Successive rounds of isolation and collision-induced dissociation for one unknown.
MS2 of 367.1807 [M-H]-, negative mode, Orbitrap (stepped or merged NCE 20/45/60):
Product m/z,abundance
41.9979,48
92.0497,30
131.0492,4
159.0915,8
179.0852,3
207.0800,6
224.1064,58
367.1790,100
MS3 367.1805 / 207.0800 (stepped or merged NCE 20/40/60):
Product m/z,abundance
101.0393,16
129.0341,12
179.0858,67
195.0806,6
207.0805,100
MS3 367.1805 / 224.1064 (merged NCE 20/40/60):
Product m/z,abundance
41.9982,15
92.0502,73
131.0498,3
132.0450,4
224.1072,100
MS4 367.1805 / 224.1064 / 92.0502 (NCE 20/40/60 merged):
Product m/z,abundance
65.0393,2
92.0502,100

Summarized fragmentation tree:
C25H23N2O-, minus C10H12N2 gives C15H11O-
C25H23N2O-, minus C10H9N gives C15H14NO-
Q: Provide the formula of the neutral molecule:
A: C25H24N2O
Q: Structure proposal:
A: O=C(CC(c1ccccc1)c1ccccc1)NCCc1c[nH]c2ccccc12
